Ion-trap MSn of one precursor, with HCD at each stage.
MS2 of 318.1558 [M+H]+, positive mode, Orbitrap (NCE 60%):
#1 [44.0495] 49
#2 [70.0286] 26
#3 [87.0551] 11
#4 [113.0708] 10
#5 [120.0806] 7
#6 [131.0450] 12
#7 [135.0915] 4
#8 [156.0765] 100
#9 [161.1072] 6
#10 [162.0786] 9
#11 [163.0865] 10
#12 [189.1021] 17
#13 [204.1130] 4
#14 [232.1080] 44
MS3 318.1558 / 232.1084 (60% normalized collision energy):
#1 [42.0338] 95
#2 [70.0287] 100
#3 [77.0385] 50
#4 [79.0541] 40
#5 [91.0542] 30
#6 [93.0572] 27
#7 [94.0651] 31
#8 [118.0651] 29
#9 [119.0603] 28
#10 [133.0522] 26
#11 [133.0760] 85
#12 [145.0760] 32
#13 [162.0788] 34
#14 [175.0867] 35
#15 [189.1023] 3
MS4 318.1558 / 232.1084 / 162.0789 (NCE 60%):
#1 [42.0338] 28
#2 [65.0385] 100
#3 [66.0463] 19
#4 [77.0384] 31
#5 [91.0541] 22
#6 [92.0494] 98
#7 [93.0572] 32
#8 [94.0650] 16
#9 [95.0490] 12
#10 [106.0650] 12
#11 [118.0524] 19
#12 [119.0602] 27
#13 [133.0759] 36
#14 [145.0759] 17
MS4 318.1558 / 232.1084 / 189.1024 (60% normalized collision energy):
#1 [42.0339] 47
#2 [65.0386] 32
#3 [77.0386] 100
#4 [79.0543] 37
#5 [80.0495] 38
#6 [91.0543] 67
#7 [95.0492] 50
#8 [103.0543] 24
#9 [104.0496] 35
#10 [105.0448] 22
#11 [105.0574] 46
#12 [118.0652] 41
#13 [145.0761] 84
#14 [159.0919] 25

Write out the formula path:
C15H20N5O3+, minus C3H6N2O gives C12H14N3O2+, minus C3H4NO gives C9H10N2O+
C15H20N5O3+, minus C3H6N2O gives C12H14N3O2+, minus CHNO gives C11H13N2O+
Empirical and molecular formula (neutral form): C15H19N5O3
Proposed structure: C(=O)(NCCn1nc(C)c(-c2ccco2)c1C)N1CCNC1=O
